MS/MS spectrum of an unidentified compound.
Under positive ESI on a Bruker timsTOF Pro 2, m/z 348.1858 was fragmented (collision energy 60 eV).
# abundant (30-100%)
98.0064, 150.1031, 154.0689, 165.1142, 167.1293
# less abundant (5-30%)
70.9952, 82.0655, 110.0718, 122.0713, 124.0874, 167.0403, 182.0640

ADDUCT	[M+H]+
NEUTRAL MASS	347.1780
FRAGMENTS	165.1142 C8H13N4+; 154.0689 C8H12NS+; 98.0064 C4H4NS+
FORMULA	C17H25N5OS
SMILES	[nH]1nc(C2CCN(C(=O)Cc3csc(C(C)(C)C)n3)CC2)nc1C
